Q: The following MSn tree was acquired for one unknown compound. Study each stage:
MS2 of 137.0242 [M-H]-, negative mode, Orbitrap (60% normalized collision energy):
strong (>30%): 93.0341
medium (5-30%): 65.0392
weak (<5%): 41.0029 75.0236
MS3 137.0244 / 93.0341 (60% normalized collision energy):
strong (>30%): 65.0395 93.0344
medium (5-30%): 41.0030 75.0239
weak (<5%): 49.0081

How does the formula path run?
C7H5O3-, minus CO2 gives C6H5O-
Formula: C7H6O3
Class: Benzenoids > Benzene and substituted derivatives > Benzoic acids and derivatives
Smiles: O=C(O)c1ccc(O)cc1
Name: 4-HYDROXYBENZOIC ACID
Reported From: Lithospermum erythrorhizon, Olea europaea, Oryza sativa, Vitis vinifera and others
